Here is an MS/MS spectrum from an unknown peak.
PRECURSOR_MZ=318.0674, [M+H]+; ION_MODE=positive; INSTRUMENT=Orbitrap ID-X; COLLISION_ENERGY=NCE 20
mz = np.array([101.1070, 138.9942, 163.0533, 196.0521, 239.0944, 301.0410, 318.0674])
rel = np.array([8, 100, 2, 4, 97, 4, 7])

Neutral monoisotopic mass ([M+H]+): 318.0674 - 1.0073 = 317.0601 Da
5 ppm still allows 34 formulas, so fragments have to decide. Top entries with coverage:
C12H16ClN3O3S +0.1 ppm, 100%
C9H10F2N7O2P -0.1 ppm, 96%
C11H16N3O4PS +0.7 ppm, 100%
C19H12NO2P -1.4 ppm, 95%
C10H12FN5O4S +2.3 ppm, 100%
The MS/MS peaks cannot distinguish C12H16ClN3O3S from C11H16N3O4PS. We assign C12H16ClN3O3S (+0.1 ppm error, RDBE 6).
Breaking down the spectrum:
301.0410 C12H14ClN2O3S+, loss of ammonia (H3N)
239.0944 C12H16ClN2O+, loss of HNO2S
196.0521 C10H11ClNO+, loss of C2H6N2O2S
138.9942 C7H4ClO+, loss of C5H13N3O2S
101.1070 C5H13N2+, loss of C7H4ClNO3S
Putative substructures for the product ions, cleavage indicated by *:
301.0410 *S(=O)(=O)N1CCCN(C(=O)c2ccc(Cl)cc2)CC1
239.0944 *N1CCCN(C(=O)c2ccc(Cl)cc2)CC1
138.9942 *C(=O)c1ccc(Cl)cc1
101.1070 *N1CCCN(*)CC1
Structure: c1cc(Cl)ccc1C(=O)N1CCCN(S(N)(=O)=O)CC1 (C12H16ClN3O3S).
